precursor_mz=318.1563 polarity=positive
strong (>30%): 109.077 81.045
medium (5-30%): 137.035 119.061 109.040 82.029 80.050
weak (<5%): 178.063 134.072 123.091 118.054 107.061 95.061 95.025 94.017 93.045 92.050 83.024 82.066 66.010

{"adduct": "[M+H]+", "formula": "C15H19N5O3", "precursor_ion": "C15H20N5O3+", "smiles": "CCn1cc(C2OCCC2NC(=O)c2ccc(OC)nn2)cn1", "instrument": "Bruker timsTOF Pro 2", "collision_energy": "60 eV", "ccs": "173.0"}
